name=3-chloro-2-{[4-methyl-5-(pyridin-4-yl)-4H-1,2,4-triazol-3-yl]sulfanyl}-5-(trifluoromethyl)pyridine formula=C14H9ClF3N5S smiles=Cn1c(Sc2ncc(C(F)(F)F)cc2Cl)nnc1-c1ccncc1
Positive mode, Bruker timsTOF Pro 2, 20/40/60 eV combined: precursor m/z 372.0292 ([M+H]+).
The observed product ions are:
High [above 30% of base peak]: [372.030]
Mid [5-30%]: [105.045 / 174.988 / 179.983 / 191.039 / 299.030 / 336.053]
